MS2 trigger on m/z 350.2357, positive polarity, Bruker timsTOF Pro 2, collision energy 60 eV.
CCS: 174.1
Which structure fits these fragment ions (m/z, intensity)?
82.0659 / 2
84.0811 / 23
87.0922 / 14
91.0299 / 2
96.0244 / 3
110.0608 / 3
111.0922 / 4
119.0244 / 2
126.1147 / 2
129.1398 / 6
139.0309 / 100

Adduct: [M+H]+
Neutral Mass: 349.2278
Precursor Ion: C18H29FN5O+
Diagnostic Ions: 84.0811 = tetrahydropyridinium (piperidine type)
Formula: C18H28FN5O
Rdbe: 7
Groups: tertiary amine; urea; pyridine; piperidine; piperazine; aryl fluoride
Smiles: CC(C)N1CCN(C2CCN(C(=O)Nc3ccncc3F)CC2)CC1
